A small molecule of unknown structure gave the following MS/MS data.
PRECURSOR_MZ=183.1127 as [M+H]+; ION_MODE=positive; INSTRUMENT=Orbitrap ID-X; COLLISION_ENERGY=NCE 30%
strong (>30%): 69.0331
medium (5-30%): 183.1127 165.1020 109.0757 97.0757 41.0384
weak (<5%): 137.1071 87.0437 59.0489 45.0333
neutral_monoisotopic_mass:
182.1055
Which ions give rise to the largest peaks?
165.1020 C9H13N2O+, 109.0757 C6H9N2+, 97.0757 C5H9N2+, 69.0331 C4H5O+, 41.0384 C3H5+
What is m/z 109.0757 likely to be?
C6H9N2+
Molecular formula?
C9H14N2O2
SMILES:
Cc1cc(C)n(CC(C)C(=O)O)n1
